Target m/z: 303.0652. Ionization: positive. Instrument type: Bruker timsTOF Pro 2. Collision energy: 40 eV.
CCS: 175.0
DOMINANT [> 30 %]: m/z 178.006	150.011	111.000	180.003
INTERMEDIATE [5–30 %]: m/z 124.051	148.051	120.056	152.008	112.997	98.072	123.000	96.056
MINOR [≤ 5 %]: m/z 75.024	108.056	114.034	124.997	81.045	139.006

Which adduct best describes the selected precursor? [M+H]+. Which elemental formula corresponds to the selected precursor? C14H12ClN4O2+. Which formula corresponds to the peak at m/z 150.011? C8H5ClN+. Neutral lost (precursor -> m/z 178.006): C5H7N3O. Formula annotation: C14H11ClN4O2. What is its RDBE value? 11. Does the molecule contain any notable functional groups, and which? amide, benzene ring, pyrazole, aryl chloride. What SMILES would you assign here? n1(C)ccc(NC(=O)c2cc(-c3cccc(Cl)c3)no2)n1.
